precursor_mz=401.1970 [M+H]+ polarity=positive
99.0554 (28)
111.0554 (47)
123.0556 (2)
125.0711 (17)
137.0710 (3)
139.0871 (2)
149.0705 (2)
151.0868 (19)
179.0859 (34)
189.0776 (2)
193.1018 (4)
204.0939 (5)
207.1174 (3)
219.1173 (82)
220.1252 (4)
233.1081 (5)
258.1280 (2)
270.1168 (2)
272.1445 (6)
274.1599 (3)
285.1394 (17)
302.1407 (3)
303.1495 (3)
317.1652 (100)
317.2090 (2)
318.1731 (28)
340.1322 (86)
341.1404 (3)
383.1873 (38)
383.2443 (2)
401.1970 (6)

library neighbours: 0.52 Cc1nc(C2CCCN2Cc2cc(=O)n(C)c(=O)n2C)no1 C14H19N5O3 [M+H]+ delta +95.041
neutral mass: 400.1899
formula: C24H24N4O2
precursor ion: C24H25N4O2+
name: SHIN1
smiles: Cc1[nH]nc2c1C(c1cc(CO)cc(-c3ccccc3)c1)(C(C)C)C(C#N)=C(N)O2
instrument: Orbitrap ID-X
collision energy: NCE 30
